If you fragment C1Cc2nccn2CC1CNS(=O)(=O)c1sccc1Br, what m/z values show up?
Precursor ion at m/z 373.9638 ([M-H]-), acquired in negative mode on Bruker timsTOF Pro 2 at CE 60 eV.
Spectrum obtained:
78.919 (100, Br-), 160.905 (11, C4H2BrS-), 160.909 (8)
Collision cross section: 172.9
